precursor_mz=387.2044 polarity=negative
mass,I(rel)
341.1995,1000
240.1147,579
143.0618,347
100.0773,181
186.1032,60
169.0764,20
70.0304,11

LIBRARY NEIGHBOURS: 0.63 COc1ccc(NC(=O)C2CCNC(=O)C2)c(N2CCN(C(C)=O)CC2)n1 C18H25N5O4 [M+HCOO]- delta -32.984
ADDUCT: [M+HCOO]-
CANDIDATE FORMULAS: C19H26N4O2 (+1.8 ppm), C16H30ClF3N2 (+3.6 ppm), C14H27ClN8 (+4.3 ppm), C15H22N10 (+9.7 ppm); 34 CHNOPSFCl formulas within 10 ppm
FORMULA: C19H26N4O2
PRECURSOR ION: C20H27N4O4-
GROUPS: amide; benzene ring; pyridine
SMILES: C(CNc1ccc2ccccc2n1)NC(=O)CCNC(=O)C(C)(C)C
NAME: 2,2-dimethyl-N-[2-({2-[(quinolin-2-yl)amino]ethyl}carbamoyl)ethyl]propanamide
INSTRUMENT: Bruker timsTOF Pro 2
COLLISION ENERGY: stepped 20/40/60 eV
CCS: 199.1
